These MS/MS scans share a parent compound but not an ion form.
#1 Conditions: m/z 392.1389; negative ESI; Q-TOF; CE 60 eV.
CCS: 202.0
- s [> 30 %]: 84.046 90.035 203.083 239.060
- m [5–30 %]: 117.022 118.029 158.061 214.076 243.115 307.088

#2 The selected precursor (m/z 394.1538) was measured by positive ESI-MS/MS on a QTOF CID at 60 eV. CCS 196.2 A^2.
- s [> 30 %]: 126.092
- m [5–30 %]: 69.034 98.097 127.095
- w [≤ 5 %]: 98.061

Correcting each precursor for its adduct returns 393.1462 from 392.1389 as [M-H]-; 393.1465 from 394.1538 as [M+H]+.
1. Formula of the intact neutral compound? C19H24ClN3O4
2. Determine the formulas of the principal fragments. from the [M-H]- precursor, 243.115 C14H15N2O2-, 239.060 C11H12ClN2O2-, 203.083 C11H11N2O2-, 90.035 C6H4N-, 84.046 C4H6NO-
3. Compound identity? N-[3-chloro-4-(morpholine-4-carbonyl)phenyl]-2-(2-oxopyrrolidin-1-yl)butanamide
4. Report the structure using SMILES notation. CCC(C(=O)Nc1ccc(C(=O)N2CCOCC2)c(Cl)c1)N1CCCC1=O
